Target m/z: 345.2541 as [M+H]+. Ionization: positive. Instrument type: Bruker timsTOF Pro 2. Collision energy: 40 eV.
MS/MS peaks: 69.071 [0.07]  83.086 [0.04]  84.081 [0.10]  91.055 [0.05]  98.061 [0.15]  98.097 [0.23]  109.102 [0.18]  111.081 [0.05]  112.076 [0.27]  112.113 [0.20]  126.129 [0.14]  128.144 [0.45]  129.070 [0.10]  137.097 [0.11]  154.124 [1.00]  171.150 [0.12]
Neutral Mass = 344.2464
Precursor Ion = C21H33N2O2+
Fragments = 154.124 C9H16NO+, 128.144 C8H18N+, 126.129 C8H16N+, 112.113 C7H14N+, 112.076 C6H10NO+, 109.102 C8H13+, 98.097 C6H12N+, 98.061 C5H8NO+
Formula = C21H32N2O2
Rdbe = 7
Groups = urea, benzene ring, pyrrolidine
Smiles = CC(C)CC1CCN(C(=O)NCC2(c3ccccc3)CCOCC2)C1
